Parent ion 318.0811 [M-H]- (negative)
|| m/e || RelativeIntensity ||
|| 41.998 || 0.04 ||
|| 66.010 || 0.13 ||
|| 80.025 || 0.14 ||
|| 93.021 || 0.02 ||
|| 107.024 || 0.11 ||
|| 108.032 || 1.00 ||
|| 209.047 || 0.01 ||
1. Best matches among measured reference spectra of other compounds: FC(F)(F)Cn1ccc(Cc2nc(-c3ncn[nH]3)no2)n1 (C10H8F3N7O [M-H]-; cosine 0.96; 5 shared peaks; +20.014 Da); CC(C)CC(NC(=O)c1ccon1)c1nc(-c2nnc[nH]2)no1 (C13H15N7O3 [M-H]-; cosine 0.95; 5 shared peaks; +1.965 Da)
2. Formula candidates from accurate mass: C14H11F2N5O2 (+0.9 ppm), C11H12F3N5O3 (-2.7 ppm), C9H12ClF2N9 (+3.6 ppm); 27 CHNOPSFCl formulas within 5 ppm
3. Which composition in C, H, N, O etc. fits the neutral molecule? C14H11F2N5O2
4. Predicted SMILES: FC(F)C1Oc2ccccc2CC1c1nc(-c2ncn[nH]2)no1
5. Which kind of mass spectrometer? Orbitrap ID-X
6. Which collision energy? 60% (normalized)
